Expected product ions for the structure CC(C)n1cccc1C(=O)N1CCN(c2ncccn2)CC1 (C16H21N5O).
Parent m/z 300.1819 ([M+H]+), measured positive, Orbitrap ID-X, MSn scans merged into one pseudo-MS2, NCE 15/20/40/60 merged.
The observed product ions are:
m/e,abundance (%),assignment
41.0386,12,C3H5+
43.0543,7,C3H7+
56.0495,15,C3H6N+
66.0338,14,C4H4N+
94.0286,100,C5H4NO+
136.0755,95,C8H10NO+
300.1821,5,C16H22N5O+
